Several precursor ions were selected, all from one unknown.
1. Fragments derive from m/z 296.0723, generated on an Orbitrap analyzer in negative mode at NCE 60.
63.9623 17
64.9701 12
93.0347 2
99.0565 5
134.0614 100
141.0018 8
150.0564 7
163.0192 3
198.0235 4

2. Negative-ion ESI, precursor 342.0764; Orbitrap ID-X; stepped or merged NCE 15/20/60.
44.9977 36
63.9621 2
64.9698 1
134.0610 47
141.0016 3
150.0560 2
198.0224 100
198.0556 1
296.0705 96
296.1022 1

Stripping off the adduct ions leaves 297.0796 from 296.0723 as [M-H]-; 297.0782 from 342.0764 as [M+HCOO]-.
1. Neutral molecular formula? C12H15N3O4S
2. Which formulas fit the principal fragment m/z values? from the [M-H]- precursor, 141.0018 C6H5O2S-; 134.0614 C8H8NO-; 99.0565 C4H7N2O-; 64.9701 HO2S-; 63.9623 O2S-
3. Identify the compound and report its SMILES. CNC(=O)c1cccc(S(=O)(=O)N2CCNC(=O)C2)c1
